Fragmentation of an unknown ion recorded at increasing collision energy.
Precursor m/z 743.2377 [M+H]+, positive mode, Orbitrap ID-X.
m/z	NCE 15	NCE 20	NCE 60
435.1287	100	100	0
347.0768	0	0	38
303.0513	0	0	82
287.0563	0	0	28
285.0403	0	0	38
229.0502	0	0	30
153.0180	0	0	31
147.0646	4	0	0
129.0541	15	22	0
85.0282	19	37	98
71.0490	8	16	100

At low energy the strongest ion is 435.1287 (C21H23O10+), but at high energy 71.0490 (C4H7O+) outgrows it.
1. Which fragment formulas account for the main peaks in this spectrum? 435.1287 C21H23O10+, 347.0768 C17H15O8+, 303.0513 C15H11O7+, 153.0180 C7H5O4+, 129.0541 C6H9O3+, 85.0282 C4H5O2+, 71.0490 C4H7O+
2. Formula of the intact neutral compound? C33H42O19
3. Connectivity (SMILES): CC1OC(OCC2OC(Oc3c(-c4ccc(OCCO)c(OCCO)c4)oc4cc(OCCO)cc(O)c4c3=O)C(O)C(O)C2O)C(O)C(O)C1O
4. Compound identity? Troxerutin
